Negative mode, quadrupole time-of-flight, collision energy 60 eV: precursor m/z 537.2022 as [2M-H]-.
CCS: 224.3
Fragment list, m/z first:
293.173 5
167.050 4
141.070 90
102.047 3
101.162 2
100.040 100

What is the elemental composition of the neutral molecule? C16H15NO3. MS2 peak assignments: 167.050 C12H7O-, 141.070 C11H9-, 100.040 C4H6NO2-. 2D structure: O=C(O)C1CN(C(=O)Cc2cccc3ccccc23)C1.
